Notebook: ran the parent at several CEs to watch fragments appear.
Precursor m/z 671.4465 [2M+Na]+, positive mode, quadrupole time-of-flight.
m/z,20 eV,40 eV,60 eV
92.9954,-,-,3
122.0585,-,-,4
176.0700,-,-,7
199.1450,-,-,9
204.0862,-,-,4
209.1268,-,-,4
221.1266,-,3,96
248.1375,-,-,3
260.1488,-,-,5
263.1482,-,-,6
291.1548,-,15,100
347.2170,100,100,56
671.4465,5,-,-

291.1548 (C11H20N6NaO2+) becomes the base peak at high energy, while 347.2170 (C15H28N6NaO2+) holds that role at low energy.
- Which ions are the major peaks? 347.2170 C15H28N6NaO2+; 291.1548 C11H20N6NaO2+; 221.1266 C10H18N2NaO2+
- Molecular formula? C15H28N6O2
- Can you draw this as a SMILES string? CN(C)C(=O)CC1(O)CCCN(Cc2nnnn2C(C)(C)C)C1
